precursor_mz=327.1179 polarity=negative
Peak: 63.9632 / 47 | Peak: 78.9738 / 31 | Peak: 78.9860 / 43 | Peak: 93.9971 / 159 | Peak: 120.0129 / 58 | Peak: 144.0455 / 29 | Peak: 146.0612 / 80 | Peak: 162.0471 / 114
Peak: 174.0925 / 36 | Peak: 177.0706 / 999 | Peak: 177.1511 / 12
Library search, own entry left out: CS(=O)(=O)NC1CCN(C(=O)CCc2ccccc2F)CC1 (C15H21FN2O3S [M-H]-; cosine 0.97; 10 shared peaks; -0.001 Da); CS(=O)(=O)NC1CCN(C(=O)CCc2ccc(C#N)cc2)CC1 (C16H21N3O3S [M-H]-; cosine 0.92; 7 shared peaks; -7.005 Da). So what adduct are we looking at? [M-H-H2O]-. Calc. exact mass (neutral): 346.1351. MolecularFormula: C18H22N2O3S. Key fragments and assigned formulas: 177.0706 C6H13N2O2S-; 162.0471 C5H10N2O2S-; 146.0612 C9H8NO-; 120.0129 C3H6NO2S-; 93.9971 CH4NO2S-; 78.9860 CH3O2S-; 63.9632 O2S-. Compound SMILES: CN(Cc1ccc(-c2ccccc2)cc1)C(=O)CS(=O)(=O)N(C)C. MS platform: Bruker timsTOF Pro 2. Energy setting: 40 eV. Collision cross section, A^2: 182.4.
